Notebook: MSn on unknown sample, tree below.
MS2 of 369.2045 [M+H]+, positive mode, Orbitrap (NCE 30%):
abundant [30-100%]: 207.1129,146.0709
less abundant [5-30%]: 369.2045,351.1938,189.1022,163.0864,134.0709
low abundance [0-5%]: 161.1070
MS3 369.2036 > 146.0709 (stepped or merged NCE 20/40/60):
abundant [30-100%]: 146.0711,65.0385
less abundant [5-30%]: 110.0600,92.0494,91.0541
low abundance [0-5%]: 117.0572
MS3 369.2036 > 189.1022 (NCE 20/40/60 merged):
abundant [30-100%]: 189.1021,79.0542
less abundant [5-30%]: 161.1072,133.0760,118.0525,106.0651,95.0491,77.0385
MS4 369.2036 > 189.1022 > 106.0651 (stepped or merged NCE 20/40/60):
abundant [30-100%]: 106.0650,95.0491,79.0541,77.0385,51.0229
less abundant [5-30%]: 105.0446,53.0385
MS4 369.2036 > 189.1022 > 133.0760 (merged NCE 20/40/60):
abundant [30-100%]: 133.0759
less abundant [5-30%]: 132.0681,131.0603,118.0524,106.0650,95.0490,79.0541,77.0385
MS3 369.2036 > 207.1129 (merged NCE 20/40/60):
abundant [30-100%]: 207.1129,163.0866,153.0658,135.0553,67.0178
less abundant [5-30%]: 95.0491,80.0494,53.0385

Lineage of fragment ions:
C19H25N6O2+ -(C11H17N3O2)-> C8H8N3+
C19H25N6O2+ -(C8H12N4O)-> C11H13N2O+ -(C4H5NO)-> C7H8N+
C19H25N6O2+ -(C8H12N4O)-> C11H13N2O+ -(C3H4O)-> C8H9N2+
C19H25N6O2+ -(C8H10N4)-> C11H15N2O2+
formula	C19H24N6O2
smiles	C1(C)OC(C)Cc2c1nn(CC)c2C(=O)NCc1nnc2ccc(C)cn12
